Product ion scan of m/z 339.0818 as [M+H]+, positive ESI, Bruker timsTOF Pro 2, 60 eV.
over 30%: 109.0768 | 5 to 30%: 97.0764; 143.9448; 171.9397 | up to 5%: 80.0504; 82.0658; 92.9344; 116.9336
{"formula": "C14H19BrN4O", "smiles": "Cc1c(CNC(=O)c2cc(Br)cn2C(C)C)cnn1C"}
